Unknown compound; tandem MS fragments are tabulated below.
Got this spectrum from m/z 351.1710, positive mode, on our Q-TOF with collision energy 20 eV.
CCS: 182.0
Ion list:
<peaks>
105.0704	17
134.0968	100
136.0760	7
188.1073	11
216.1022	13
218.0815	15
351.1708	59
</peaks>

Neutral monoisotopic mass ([M+H]+): 351.1710 - 1.0073 = 350.1637 Da
Note: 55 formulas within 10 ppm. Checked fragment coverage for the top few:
C14H22N8OS 0.0 ppm, 100%
C18H23FN2O4 -1.3 ppm, 100%
C21H22N2O3 +1.9 ppm, 100%
Fragment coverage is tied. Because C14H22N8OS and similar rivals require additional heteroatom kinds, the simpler C21H22N2O3 is chosen (+1.9 ppm; RDBE 12).
Product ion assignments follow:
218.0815 C12H12NO3+, loss of C9H11N
216.1022 C13H14NO2+, loss of C8H9NO
188.1073 C12H14NO+, loss of C9H9NO2
136.0760 C8H10NO+, loss of C13H13NO2
134.0968 C9H12N+, loss of C12H11NO3
105.0704 C8H9+, loss of C13H14N2O3
Spectrum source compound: O=C1CC(C(=O)N2CCOc3ccccc32)CN1CCc1ccccc1, C21H22N2O3.
